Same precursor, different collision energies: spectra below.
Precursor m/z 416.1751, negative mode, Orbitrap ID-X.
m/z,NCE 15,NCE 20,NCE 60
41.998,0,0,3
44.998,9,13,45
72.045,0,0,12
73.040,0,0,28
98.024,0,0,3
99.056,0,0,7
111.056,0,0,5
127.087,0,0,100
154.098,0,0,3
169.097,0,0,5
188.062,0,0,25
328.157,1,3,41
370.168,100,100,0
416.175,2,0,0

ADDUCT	[M+HCOO]-
FRAGMENTS	370.168 C19H21FN5O2-, 73.040 C2H5N2O-, 72.045 C3H6NO-
FORMULA	C19H22FN5O2
SMILES	CC(=O)NCC(=O)NC1CCN(c2ccc(-c3cccc(F)c3)nn2)CC1
